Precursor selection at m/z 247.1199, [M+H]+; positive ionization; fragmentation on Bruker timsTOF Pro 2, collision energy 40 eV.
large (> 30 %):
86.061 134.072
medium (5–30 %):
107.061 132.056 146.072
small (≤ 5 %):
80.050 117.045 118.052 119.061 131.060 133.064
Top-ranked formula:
C12H14N4O2
What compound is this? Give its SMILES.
O=C(Nc1ccc2[nH]ncc2c1)C1CNCCO1
